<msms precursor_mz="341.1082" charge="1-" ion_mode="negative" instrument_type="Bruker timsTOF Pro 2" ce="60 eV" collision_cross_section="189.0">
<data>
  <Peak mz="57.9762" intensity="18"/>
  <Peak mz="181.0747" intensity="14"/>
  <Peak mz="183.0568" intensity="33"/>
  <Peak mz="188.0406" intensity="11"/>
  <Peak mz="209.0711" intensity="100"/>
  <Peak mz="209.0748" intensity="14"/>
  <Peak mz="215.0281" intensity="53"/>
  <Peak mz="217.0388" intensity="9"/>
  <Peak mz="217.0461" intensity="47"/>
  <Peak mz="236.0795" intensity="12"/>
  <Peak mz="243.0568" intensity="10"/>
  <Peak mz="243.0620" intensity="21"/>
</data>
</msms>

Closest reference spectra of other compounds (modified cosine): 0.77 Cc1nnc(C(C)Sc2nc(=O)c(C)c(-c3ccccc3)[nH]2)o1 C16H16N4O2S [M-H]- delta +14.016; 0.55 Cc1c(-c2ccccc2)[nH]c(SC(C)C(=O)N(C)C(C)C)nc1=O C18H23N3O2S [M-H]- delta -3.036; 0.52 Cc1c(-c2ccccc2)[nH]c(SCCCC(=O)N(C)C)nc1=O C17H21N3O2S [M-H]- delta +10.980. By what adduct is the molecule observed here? [M-H]-. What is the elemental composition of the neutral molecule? C17H18N4O2S. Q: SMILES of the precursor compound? CCc1nnc(C(C)Sc2nc(=O)c(C)c(-c3ccccc3)[nH]2)o1. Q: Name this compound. 2-{[1-(5-ethyl-1,3,4-oxadiazol-2-yl)ethyl]sulfanyl}-5-methyl-6-phenyl-1,4-dihydropyrimidin-4-one.
